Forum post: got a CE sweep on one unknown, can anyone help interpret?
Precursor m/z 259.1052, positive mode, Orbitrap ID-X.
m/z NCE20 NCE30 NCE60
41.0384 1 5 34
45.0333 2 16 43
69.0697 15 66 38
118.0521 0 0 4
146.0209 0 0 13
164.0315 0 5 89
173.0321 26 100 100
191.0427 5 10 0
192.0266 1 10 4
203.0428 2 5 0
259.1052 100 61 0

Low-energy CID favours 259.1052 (C12H14F3N2O+), whereas high-energy CID favours 173.0321 (C7H4F3N2+).
Q: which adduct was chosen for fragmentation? [M+H]+
Which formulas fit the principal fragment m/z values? 191.0427 C7H6F3N2O+, 173.0321 C7H4F3N2+, 146.0209 C6H3F3N+, 69.0697 C5H9+, 45.0333 C2H5O+, 41.0384 C3H5+
Which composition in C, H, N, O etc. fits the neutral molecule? C12H13F3N2O
Structure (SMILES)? CC(C)C1COC(c2cc(C(F)(F)F)ccn2)=N1
